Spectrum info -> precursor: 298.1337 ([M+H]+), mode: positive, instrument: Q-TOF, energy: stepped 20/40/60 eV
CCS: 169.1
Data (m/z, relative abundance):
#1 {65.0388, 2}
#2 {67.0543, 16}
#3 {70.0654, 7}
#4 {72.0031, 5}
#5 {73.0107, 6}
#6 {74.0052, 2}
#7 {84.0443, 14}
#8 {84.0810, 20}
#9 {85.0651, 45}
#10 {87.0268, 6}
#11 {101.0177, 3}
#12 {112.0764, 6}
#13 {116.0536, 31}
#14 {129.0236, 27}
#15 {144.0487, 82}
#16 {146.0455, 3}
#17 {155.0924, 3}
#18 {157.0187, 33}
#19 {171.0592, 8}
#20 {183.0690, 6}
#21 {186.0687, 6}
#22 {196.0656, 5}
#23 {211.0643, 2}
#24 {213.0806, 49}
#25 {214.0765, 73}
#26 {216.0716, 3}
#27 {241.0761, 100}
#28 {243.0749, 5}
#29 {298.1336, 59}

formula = C12H19N5O2S
smiles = C=CCNC(=O)C(C)Sc1nnnn1C1CCOCC1
